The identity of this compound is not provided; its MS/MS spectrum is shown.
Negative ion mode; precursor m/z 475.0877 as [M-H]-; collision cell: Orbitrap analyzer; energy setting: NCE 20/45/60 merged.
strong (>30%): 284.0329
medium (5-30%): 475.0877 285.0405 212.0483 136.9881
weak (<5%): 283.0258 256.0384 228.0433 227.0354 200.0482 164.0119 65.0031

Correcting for [M-H]-, the parent compound comes out at 475.0877 + 1.0073 = 476.0950 Da.
Mass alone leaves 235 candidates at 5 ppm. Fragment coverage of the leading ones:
C22H19F2N2O6P +0.2 ppm, 100%
C12H17F5N10OS2 +0.3 ppm, 100%
C16H13FN10O7 -0.6 ppm, 100%
C22H20O12 -1.0 ppm, 100%
Candidate C22H20O12 preferred (-1.0 ppm, RDBE 13); candidates such as C16H13FN10O7 achieve the same coverage only with more heteroatom kinds.
Consistent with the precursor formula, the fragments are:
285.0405 C15H9O6-, loss of C7H10O6
284.0329 C15H8O6-, loss of C7H11O6
283.0258 C15H7O6-, loss of C7H12O6
136.9881 C6HO4-, loss of C16H18O8
Annotated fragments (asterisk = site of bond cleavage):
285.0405 *Oc1cc2oc(-c3ccc(O)cc3)cc(=O)c2c(O)c1O
284.0329 *Oc1cc2oc(-c3ccc(O)cc3)cc(=O)c2c(O)c1O
283.0258 *Oc1cc2oc(-c3ccc(O)cc3)cc(=O)c2c(O)c1O
Chemical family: Phenylpropanoids and polyketides / Flavonoids
Which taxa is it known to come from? Scoparia dulcis
Structure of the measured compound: Scutellarin methylester, C22H20O12, COC(=O)C1OC(Oc2cc3oc(-c4ccc(O)cc4)cc(=O)c3c(O)c2O)C(O)C(O)C1O.
